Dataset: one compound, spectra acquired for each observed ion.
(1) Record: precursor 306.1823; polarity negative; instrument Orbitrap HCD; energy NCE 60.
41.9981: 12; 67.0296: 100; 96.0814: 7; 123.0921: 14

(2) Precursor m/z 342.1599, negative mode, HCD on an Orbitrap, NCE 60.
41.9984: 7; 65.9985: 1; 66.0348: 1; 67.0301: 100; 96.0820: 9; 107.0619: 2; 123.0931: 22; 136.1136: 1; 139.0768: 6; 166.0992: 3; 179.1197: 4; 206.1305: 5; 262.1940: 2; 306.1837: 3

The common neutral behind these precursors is 307.1896 from 306.1823 as [M-H]-; 307.1905 from 342.1599 as [M+Cl]-.
Formula: C16H25N3O3
Fragments: from the [M-H]- precursor, 123.0921 C7H11N2-, 96.0814 C6H10N-, 67.0296 C3H3N2-, 41.9981 CNO-
Smiles: CC(C)(C)n1cc(C(=O)NC2(C(=O)O)CCCCCC2)cn1
